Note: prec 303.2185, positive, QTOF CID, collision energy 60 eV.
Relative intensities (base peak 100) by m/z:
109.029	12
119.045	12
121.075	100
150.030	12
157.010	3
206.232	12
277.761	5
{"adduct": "[M+H]+", "formula": "C17H26N4O", "smiles": "Cn1ncc(C2CCC2)c1CNC(=O)C1CC2CC(N)C2C1"}
